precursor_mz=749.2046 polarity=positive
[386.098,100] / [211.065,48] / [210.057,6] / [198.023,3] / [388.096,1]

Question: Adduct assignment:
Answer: [2M+Na]+
Question: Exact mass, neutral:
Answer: 363.1075
Question: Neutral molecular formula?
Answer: C17H21N3O2S2
Question: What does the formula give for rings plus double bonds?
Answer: 9
Question: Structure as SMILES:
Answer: O=C(CS(=O)Cc1nnc(-c2ccccc2)s1)NC1CCCCC1
Question: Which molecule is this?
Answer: N-cyclohexyl-2-[(5-phenyl-1,3,4-thiadiazol-2-yl)methanesulfinyl]acetamide
Question: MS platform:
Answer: Bruker timsTOF Pro 2
Question: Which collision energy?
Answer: 20/40/60 eV combined
Question: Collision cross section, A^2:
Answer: 274.5
